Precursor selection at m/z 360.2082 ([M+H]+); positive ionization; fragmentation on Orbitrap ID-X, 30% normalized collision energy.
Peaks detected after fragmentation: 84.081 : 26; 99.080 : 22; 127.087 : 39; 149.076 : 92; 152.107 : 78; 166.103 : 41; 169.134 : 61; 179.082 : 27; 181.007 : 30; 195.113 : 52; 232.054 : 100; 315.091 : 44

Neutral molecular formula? C20H26FN3O2. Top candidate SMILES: O=C(NCC1(c2ccc(F)cc2)CC1)NC1CCN(C(=O)C2CC2)CC1.
